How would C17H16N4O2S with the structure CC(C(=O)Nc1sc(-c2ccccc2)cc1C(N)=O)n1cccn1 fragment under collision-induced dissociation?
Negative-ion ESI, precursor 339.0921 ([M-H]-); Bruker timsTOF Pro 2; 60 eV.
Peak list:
67.0297/261 "C3H3N2-"
70.9828/77
140.0503/888
141.0353/86
147.0256/118
157.0122/213 "C10H5S-"
165.0460/320
171.0156/67 "C10H5NS-"
172.0227/118 "C10H6NS-"
173.0310/871 "C10H7NS-"
183.0140/79 "C11H5NS-"
183.0569/619
184.0249/78 "C11H6NS-"
200.0179/582 "C11H6NOS-"
227.0274/64 "C12H7N2OS-"
253.0450/999 "C14H9N2OS-"
